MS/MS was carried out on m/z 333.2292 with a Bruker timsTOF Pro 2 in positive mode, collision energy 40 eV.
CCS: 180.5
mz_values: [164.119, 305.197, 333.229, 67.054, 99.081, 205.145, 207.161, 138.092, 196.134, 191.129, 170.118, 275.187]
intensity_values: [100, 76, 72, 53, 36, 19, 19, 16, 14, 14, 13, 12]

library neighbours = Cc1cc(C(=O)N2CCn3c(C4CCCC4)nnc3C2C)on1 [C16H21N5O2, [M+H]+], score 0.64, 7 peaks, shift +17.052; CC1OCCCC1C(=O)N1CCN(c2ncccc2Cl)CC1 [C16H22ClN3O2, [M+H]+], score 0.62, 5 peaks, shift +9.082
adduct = [M+H]+
candidate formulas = C18H28N4O2 (+2.1 ppm), C13H29ClN8 (+4.7 ppm), C11H25FN10O (+6.7 ppm), C13H26F2N8 (-8.8 ppm); 14 CHNOPSFCl formulas within 10 ppm
formula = C18H28N4O2
fragments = 305.197 C16H25N4O2+, 164.119 C9H14N3+, 67.054 C5H7+
smiles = C(OC)C1(C(=O)N2CCn3c(C4CCCC4)nnc3C2C)CCC1
